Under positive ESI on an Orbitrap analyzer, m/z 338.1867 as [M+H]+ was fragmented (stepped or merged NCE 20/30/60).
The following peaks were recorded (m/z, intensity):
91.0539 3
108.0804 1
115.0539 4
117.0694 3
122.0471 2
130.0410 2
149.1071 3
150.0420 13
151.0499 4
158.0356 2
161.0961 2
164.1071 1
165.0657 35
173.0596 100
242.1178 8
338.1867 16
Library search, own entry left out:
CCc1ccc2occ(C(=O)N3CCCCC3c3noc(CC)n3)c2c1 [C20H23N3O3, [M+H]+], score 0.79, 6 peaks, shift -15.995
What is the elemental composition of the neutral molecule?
C20H23N3O2
What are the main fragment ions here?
242.1178 C15H16NO2+, 173.0596 C11H9O2+, 149.1071 C9H13N2+, 115.0539 C9H7+, 91.0539 C7H7+
What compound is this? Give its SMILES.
CCc1ccc2occ(C(=O)N3CCCC3c3cn(C)nc3C)c2c1
